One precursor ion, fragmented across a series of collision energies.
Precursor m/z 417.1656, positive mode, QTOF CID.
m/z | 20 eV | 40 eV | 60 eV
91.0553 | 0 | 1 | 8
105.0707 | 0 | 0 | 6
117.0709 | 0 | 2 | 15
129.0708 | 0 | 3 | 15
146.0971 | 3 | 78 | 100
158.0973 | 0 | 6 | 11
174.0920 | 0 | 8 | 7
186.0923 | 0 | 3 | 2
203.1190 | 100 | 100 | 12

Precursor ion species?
[M+H]+
Fragment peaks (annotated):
203.1190 C12H15N2O+
Give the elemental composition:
C20H19F3N6O
Structure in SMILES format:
c1cc(-n2nnnc2CN2CCC(C(N)=O)(c3ccccc3)C2)ccc1C(F)(F)F
